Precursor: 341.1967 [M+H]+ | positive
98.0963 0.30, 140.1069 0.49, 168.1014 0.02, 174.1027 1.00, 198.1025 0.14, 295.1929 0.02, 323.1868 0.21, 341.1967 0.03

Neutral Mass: 340.1899
Candidate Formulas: C19H24N4O2 (-1.5 ppm), C11H26ClFN8O (-2.3 ppm), C12H29FN6S2 (+4.4 ppm); 20 CHNOPSFCl formulas within 5 ppm
Formula: C19H24N4O2
Smiles: CC(=O)NC1(C(=O)Nc2cc(C)n(-c3ccccc3)n2)CCCCC1
Name: 1-acetamido-N-(5-methyl-1-phenyl-1H-pyrazol-3-yl)cyclohexane-1-carboxamide
Instrument: Orbitrap ID-X
Collision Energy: 30% (normalized)
